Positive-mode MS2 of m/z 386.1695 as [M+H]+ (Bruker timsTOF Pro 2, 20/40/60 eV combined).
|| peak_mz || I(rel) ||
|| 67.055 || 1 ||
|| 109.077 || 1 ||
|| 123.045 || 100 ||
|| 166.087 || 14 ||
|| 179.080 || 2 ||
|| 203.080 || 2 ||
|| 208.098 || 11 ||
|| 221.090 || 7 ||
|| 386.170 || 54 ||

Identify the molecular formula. C18H22F3N3O3
Total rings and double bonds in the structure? 8
Structure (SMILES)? Cc1cc(C)c(C(=O)N2CCOCC2c2c(C)nn(CC(F)(F)F)c2C)o1
